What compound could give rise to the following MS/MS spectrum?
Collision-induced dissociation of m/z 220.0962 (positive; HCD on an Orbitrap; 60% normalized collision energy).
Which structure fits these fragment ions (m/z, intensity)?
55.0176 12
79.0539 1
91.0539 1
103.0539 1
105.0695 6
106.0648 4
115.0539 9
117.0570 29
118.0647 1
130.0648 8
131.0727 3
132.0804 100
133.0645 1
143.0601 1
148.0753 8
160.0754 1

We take [M+H]+, so the intact neutral weighs 220.0962 - 1.0073 = 219.0889 Da.
Entry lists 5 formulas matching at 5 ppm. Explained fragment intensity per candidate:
C7H14ClN5O +1.1 ppm, 8%
C10H15F2NS -1.8 ppm, 6%
C6H14N5O2P +1.9 ppm, 99%
C12H13NO3 -2.8 ppm, 100%
C7H13F4NO2 +3.1 ppm, 0%
Fragment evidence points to C12H13NO3; deviation -2.8 ppm, 7 rings plus double bonds.
Here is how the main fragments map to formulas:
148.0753 C9H10NO+, loss of C3H4O2
132.0804 C9H10N+, loss of C3H4O3
130.0648 C9H8N+, loss of C3H6O3
117.0570 C8H7N+, loss of C4H7O3
115.0539 C9H7+, loss of C3H7NO3
105.0695 C8H9+, loss of C4H5NO3
55.0176 C3H3O+, loss of C9H11NO2
Matched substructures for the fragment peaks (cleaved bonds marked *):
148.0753 *N1C(=O)CCc2ccccc21
105.0695 *CCc1ccccc1*
The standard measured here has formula C12H13NO3 and structure O=C(O)CCN1C(=O)CCc2ccccc21.
